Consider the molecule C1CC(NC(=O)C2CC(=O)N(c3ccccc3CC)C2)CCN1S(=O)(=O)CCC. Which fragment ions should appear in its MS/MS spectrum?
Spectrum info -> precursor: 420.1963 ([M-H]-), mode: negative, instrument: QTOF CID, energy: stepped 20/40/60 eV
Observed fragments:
98.024 84
107.018 85
153.103 100
181.100 119
287.109 999
